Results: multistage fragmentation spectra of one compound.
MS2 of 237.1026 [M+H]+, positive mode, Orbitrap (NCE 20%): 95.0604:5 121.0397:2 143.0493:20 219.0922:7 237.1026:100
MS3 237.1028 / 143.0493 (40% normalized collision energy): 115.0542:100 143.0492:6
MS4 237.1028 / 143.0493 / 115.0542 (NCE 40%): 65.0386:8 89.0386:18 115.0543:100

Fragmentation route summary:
C15H13N2O+, minus C5H6N2 gives C10H7O+, minus CO gives C9H7+
formula: C15H12N2O
smiles: O=C1N=C2C=CC=CN2C12Cc1ccccc1C2
